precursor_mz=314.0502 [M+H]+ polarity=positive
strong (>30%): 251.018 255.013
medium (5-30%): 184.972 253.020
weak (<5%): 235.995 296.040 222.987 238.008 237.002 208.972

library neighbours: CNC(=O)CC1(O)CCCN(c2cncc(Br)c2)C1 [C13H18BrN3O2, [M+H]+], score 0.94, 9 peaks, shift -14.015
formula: C12H16BrN3O2
smiles: NC(=O)CC1(O)CCCN(c2cncc(Br)c2)C1
instrument: Bruker timsTOF Pro 2
collision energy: 40 eV
ccs: 161.7
